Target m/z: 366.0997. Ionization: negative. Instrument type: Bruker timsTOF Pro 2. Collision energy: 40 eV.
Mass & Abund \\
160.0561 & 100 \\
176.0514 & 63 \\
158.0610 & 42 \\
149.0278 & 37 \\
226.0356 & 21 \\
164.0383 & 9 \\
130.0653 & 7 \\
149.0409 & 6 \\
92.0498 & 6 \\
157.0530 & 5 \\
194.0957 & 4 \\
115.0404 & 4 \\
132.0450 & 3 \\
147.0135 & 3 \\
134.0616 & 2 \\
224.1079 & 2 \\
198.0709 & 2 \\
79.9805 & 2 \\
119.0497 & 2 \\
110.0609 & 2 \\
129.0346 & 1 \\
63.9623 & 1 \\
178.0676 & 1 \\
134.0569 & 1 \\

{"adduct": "[M-H]-", "formula": "C15H20F3NO4S", "groups": "sulfonamide; benzene ring; trifluoromethyl", "smiles": "Cc1ccc(CNS(=O)(=O)CC2CCOC2)c(OCC(F)(F)F)c1"}
